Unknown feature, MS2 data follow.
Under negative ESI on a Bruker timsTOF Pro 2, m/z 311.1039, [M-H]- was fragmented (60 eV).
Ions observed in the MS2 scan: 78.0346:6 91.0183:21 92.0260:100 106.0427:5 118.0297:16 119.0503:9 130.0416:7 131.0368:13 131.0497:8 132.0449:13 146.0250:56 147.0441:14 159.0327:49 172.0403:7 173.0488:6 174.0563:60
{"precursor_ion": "C17H15N2O4-", "formula": "C17H16N2O4", "rdbe": "11", "groups": "carboxylic acid, amide, benzene ring, pyridine", "smiles": "O=C(NC1(C(=O)O)CC1)c1cccc(OCc2cccnc2)c1"}
